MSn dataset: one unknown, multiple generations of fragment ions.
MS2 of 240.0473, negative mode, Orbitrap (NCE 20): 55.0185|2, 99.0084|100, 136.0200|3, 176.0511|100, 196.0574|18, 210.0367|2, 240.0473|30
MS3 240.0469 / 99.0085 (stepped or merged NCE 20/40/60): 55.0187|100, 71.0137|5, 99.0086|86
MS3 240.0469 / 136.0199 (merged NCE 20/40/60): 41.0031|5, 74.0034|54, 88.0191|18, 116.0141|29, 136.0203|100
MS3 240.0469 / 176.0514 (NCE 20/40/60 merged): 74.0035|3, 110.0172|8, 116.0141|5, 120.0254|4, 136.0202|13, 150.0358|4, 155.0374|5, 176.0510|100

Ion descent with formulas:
C11H8F2NO3-, minus C7H5F2N gives C4H3O3-
C11H8F2NO3-, minus C4H5FO2 gives C7H3FNO-
C11H8F2NO3-, minus CHFO2 gives C10H7FNO-
- Determine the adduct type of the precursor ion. [M-H]-
- What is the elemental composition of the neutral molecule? C11H9F2NO3
- What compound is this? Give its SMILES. O=C(O)C1CC(=O)N(c2c(F)cccc2F)C1
